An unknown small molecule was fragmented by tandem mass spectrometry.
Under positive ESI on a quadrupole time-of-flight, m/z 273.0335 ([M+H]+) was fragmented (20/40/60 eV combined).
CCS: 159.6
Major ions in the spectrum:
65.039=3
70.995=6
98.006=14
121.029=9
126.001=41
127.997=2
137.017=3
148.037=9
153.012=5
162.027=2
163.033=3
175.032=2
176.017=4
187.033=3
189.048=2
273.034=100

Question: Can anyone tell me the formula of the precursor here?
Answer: C13H9N2O3S+
Question: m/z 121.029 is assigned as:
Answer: C7H5O2+
Question: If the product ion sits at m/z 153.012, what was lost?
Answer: C7H4O2
Question: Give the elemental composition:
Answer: C13H8N2O3S
Question: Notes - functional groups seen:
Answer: benzene ring; thiophene; pyrimidine
Question: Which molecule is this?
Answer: 4-(1,3-dioxaindan-5-yloxy)thieno[3,2-d]pyrimidine
Question: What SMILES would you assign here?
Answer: c1nc(Oc2ccc3c(c2)OCO3)c2sccc2n1
